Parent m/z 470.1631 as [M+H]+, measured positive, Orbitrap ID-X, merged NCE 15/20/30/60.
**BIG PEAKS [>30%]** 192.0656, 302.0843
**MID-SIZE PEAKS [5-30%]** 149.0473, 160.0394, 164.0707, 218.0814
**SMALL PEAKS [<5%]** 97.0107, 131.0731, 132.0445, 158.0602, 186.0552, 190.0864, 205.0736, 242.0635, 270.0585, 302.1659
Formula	C25H27NO6S
Smiles	COC(=O)C1=C(C)NC2=C(C(=O)CC(c3cccs3)C2)C1c1ccc(OC)c(OC)c1OC
